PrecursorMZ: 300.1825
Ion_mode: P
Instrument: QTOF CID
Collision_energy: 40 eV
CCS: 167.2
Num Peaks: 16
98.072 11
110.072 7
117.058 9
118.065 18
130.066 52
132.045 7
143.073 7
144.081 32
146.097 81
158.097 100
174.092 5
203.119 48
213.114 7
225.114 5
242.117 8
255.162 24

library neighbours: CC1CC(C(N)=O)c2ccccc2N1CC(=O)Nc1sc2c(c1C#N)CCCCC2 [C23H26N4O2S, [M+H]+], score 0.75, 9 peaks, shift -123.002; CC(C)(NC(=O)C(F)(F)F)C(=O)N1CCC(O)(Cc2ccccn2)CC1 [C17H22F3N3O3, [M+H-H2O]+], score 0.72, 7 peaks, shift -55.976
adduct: [M+H]+
formula: C16H21N5O
precursor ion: C16H22N5O+
fragments: 255.162 C15H19N4+, 203.119 C12H15N2O+, 158.097 C11H12N+, 146.097 C10H12N+, 144.081 C10H10N+, 130.066 C9H8N+, 118.065 C8H8N+, 98.072 C4H8N3+
rdbe: 9
name: 1-[(5-ethyl-1H-1,2,4-triazol-3-yl)methyl]-2-methyl-1,2,3,4-tetrahydroquinoline-4-carboxamide
smiles: CCc1nc(CN2c3ccccc3C(C(N)=O)CC2C)n[nH]1
